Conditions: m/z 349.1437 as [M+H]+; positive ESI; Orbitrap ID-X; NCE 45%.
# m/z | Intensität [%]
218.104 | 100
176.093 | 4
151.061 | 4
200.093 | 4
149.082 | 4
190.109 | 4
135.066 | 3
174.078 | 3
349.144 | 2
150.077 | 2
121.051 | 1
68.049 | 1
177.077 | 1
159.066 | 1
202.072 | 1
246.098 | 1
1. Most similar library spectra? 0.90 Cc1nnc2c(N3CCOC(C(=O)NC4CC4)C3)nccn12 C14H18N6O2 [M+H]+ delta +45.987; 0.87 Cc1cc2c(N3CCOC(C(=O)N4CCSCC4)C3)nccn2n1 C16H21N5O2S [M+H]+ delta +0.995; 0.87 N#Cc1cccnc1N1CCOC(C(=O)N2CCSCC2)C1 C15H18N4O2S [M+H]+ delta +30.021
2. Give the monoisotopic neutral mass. 348.1368
3. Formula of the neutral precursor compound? C15H20N6O2S
4. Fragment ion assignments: 218.104 C10H12N5O+; 200.093 C10H10N5+; 176.093 C8H10N5+
5. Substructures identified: amide, thioether, morpholine
6. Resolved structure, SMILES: Cc1nnc2c(N3CCOC(C(=O)N4CCSCC4)C3)nccn12
